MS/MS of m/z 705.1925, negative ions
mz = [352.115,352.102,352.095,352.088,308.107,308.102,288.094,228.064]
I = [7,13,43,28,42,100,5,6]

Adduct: [2M-H]-
Formula: C16H14F3N3O3
Smiles: FC(F)(F)c1cccc(C(C)N(C)C(=O)c2cnc(C(=O)O)cn2)c1
Instrument: Bruker timsTOF Pro 2
Collision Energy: 40 eV
Ccs: 253.8
